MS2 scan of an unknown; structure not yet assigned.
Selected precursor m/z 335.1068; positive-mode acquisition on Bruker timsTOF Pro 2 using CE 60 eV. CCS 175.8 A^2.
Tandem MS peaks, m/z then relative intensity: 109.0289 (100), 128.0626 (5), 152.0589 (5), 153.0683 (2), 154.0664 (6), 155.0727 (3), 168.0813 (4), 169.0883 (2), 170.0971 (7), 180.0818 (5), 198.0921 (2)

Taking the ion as [M+H]+, the neutral mass is 335.1068 - 1.0073 = 334.0995 Da.
Accurate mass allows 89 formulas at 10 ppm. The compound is C16H18N2O4S (+2.4 ppm, 9 rings plus double bonds).
Major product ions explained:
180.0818 C13H10N+, loss of C3H9NO4S
170.0971 C12H12N+, loss of C4H7NO4S
168.0813 C12H10N+, loss of C4H9NO4S
154.0664 C11H8N+, loss of C5H11NO4S
109.0289 C6H5O2+, loss of C10H14N2O2S
Pieces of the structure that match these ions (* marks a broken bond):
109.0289 *C(=O)c1ccoc1C
Name: N-ethyl-1-(2-methylfuran-3-carbonyl)-2,3-dihydro-1H-indole-6-sulfonamide; Formula: C16H18N2O4S; SMILES: CCNS(=O)(=O)c1ccc2c(c1)N(C(=O)c1ccoc1C)CC2
